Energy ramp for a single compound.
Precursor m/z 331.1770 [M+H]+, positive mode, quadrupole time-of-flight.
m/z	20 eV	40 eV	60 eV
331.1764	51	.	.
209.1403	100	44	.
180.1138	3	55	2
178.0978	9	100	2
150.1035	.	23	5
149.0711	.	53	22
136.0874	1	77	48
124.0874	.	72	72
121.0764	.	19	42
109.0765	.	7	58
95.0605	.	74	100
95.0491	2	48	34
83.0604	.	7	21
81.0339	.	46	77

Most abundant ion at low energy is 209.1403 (C10H17N4O+); at high energy it is 95.0605 (C5H7N2+).
Fragment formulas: 209.1403 C10H17N4O+; 180.1138 C9H14N3O+; 178.0978 C9H12N3O+; 150.1035 C8H12N3+; 149.0711 C8H9N2O+; 136.0874 C7H10N3+; 124.0874 C6H10N3+; 121.0764 C7H9N2+
Q: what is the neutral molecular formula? C17H22N4O3
Please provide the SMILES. CNC(=O)C1CN(C(=O)CCc2ccoc2)CC1c1cnn(C)c1
